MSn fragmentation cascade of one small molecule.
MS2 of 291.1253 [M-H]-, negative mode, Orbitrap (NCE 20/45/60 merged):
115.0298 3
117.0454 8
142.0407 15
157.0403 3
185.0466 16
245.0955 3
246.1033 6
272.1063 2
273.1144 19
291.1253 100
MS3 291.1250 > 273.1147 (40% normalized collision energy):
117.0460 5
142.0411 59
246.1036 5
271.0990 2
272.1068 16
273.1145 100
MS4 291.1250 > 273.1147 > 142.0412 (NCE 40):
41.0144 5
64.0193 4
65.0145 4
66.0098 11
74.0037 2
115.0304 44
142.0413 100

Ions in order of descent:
C17H15N4O- -(H2O)-> C17H13N4- -(C9H9N)-> C8H4N3-
Proposed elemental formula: C17H16N4O
Structural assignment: Cc1cc(C)cc(C(=O)Nc2ccccc2-c2ncn[nH]2)c1
